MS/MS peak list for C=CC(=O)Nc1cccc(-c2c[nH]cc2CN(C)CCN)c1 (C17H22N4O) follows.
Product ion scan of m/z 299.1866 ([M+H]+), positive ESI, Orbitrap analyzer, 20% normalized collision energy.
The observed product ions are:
strong, >30%: 58.0649 [C3H8N+]; 75.0914 [C3H11N2+]; 225.1027 [C14H13N2O+]. weak, <5%: 87.0915 [C4H11N2+]; 299.1874 [C17H23N4O+].
